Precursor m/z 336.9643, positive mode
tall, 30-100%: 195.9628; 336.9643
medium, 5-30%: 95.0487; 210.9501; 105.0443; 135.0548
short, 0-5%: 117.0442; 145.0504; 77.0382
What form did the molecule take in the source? [M+H]+. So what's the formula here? C13H9BrN2O2S. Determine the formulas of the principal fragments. 195.9628 C7H5BrN2+, 117.0442 C7H5N2+. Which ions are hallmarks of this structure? 77.0382 = phenyl. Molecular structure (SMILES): O=S(=O)(c1ccccc1)n1ccc2cc(Br)cnc21. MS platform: Orbitrap ID-X. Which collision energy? stepped or merged NCE 20/45/60.
